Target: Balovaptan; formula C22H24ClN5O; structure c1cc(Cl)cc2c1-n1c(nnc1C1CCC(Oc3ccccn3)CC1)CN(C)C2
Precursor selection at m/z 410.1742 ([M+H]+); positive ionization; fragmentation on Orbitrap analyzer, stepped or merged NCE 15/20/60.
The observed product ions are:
strong (>30%): 315.1371 [C17H20ClN4+]
medium (5-30%): 44.0495 [C2H6N+] 165.0214 218.0481 [C11H9ClN3+] 261.0900 [C13H14ClN4+] 272.0951 [C15H15ClN3+]
weak (<5%): 81.0698 [C6H9+] 192.0323 [C9H7ClN3+] 204.0324 [C10H7ClN3+] 208.0637 244.0636 [C13H11ClN3+]
